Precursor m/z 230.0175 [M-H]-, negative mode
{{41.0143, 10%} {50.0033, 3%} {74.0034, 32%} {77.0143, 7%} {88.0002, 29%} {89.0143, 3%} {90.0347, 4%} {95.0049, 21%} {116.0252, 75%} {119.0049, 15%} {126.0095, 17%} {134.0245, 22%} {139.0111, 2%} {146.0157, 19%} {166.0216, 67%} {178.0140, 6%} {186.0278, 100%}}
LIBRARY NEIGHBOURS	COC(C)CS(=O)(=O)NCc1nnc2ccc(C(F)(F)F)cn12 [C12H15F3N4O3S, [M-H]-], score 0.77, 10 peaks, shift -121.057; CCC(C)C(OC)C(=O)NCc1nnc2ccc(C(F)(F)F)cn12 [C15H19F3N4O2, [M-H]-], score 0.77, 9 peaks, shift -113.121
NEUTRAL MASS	231.0256
CANDIDATE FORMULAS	C5H11ClFN3O2S (+1.4 ppm), C13H7ClFN (-1.4 ppm), C7H15Cl2NOS (-1.6 ppm), C8H4F3N3O2 (-3.4 ppm); 7 CHNOPSFCl formulas within 5 ppm
FORMULA	C8H4F3N3O2
PRECURSOR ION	C8H3F3N3O2-
FRAGMENTS	186.0278 C7H3F3N3-, 166.0216 C7H2F2N3-, 146.0157 C7HFN3-, 116.0252 C6H2N3-
NEUTRAL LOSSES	CO2 (carbon dioxide) to 186.0278
SMILES	OC(=O)c1nnc2c(C(F)(F)F)cccn12
INSTRUMENT	Orbitrap ID-X, MSn scans merged into one pseudo-MS2
COLLISION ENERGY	stepped or merged NCE 15/20/40/60
